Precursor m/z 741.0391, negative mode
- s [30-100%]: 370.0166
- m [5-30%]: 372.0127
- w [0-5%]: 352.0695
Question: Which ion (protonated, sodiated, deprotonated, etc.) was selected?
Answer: [2M-H]-
Question: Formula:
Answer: C15H14ClNO6S
Question: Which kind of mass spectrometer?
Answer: Bruker timsTOF Pro 2
Question: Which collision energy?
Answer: stepped 20/40/60 eV
Question: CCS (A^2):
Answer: 247.8
